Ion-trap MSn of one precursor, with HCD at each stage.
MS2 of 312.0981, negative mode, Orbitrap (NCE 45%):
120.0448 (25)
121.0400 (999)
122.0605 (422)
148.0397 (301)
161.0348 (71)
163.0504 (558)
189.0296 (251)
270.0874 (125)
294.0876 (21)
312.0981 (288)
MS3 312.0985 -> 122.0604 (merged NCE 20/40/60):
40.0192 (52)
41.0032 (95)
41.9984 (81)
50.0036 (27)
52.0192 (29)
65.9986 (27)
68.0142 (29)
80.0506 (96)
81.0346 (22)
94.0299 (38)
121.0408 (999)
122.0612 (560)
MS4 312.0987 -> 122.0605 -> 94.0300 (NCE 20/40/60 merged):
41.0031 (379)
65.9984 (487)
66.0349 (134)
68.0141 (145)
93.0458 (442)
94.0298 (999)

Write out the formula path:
C16H14N3O4- -(C9H6N2O3)-> C7H8NO- -(C2H4)-> C5H4NO-
Question: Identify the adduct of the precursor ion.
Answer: [M-H]-
Question: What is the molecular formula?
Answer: C16H15N3O4
Question: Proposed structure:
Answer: Cc1cc(C)c(C(=O)Nc2ccc3c(c2)NC(=O)CO3)c(=O)[nH]1
